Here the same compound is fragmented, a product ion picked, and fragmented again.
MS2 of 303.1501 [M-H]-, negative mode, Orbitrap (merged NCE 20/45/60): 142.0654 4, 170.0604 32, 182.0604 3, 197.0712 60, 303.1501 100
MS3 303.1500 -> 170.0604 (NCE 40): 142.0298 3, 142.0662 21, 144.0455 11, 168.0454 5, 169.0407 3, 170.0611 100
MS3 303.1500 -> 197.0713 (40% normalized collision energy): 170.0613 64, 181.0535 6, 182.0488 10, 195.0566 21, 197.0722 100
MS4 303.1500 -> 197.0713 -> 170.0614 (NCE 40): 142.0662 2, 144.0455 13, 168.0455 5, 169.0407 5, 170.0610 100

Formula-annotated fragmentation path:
C20H19N2O- -(C9H11N)-> C11H8NO-
C20H19N2O- -(C8H10)-> C12H9N2O- -(CHN)-> C11H8NO-
Question: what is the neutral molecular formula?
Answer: C20H20N2O
Question: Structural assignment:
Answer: Cc1ccc(CN2CCc3[nH]c4ccccc4c(=O)c3C2)cc1
